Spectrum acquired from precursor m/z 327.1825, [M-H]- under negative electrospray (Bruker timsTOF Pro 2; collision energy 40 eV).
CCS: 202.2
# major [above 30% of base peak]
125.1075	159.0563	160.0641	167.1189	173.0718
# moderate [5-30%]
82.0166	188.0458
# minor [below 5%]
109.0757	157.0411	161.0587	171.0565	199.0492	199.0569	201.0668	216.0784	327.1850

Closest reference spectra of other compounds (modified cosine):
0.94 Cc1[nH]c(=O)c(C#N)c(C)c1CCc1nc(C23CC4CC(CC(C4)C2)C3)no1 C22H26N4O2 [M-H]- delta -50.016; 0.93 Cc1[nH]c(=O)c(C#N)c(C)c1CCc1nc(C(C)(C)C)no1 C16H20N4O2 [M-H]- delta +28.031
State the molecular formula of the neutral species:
C18H24N4O2
Which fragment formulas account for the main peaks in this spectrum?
173.0718 C10H9N2O-; 167.1189 C9H15N2O-; 160.0641 C9H8N2O-; 159.0563 C9H7N2O-; 125.1075 C7H13N2-
What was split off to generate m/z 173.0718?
C8H14N2O
Which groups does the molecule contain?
nitrile; pyridine
Inferred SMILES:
CCC(C)(CC)c1noc(CCc2c(C)[nH]c(=O)c(C#N)c2C)n1
